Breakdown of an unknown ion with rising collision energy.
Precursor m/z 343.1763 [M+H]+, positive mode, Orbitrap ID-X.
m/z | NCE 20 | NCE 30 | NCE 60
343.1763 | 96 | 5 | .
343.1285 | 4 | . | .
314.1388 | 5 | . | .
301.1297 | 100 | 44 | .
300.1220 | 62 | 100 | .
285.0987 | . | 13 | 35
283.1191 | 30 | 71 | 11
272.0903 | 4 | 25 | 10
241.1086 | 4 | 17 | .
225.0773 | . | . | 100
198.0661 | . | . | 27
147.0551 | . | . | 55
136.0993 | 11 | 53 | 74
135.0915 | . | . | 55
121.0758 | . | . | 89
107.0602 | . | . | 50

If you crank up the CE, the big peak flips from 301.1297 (C15H17N4O3+) to 225.0773 (C12H9N4O+).
Formula	C18H22N4O3
Smiles	CCN(c1ccc(NC(=O)c2cnc(C(=O)OC)cn2)cc1)C(C)C
